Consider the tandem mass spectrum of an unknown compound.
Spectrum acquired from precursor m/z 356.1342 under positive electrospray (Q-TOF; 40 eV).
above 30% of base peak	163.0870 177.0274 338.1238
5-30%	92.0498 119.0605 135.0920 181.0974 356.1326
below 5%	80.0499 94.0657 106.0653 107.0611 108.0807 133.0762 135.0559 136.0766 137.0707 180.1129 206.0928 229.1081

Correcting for [M+H]+, the parent compound comes out at 356.1342 - 1.0073 = 355.1269 Da.
Formula: C15H16F3N5O2, +3.7 ppm, RDBE 9 (one of 71 candidates at 10 ppm).
Major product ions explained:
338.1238 C15H15F3N5O+, loss of water (H2O)
206.0928 C10H12N3O2+, loss of C5H5F3N2
177.0274 C6H4F3N2O+, loss of C9H13N3O
163.0870 C9H11N2O+, loss of C6H6F3N3O
135.0920 C8H11N2+, loss of C7H6F3N3O2
119.0605 C7H7N2+, loss of C8H10F3N3O2
Suggested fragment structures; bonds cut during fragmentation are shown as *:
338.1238 *CCN(CC*)c1ccc(NC(=O)c2cnn(CC(F)(F)F)c2)nc1
206.0928 *C(=O)Nc1ccc(N2CCOCC2)cn1
177.0274 *C(=O)c1cnn(CC(F)(F)F)c1
163.0870 *c1ccc(N2CCOCC2)cn1
Spectrum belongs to N-[5-(morpholin-4-yl)pyridin-2-yl]-1-(2,2,2-trifluoroethyl)-1H-pyrazole-4-carboxamide (C15H16F3N5O2); structure given as O=C(Nc1ccc(N2CCOCC2)cn1)c1cnn(CC(F)(F)F)c1.
